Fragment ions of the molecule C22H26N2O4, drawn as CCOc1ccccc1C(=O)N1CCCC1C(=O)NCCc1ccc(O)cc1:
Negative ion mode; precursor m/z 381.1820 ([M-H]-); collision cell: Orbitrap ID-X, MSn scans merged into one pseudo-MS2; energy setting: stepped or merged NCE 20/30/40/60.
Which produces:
- Moderate (5–30 %): 90.0349	93.0345	353.1504
- Major (> 30 %): 114.0559	118.0298	190.0873	215.0826	381.1817
